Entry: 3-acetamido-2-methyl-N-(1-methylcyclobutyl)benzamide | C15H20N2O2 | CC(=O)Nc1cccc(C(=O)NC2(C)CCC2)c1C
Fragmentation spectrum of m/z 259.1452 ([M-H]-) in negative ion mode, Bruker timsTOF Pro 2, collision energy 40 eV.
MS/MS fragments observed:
(106.065, 0.79)(C7H8N-)  (130.066, 0.17)(C9H8N-)  (132.045, 0.10)(C8H6NO-)  (148.077, 1.00)(C9H10NO-)  (189.104, 0.11)  (213.101, 0.05)(C13H13N2O-)  (231.111, 0.05)(C13H15N2O2-)  (241.131, 0.03)(C15H17N2O-)
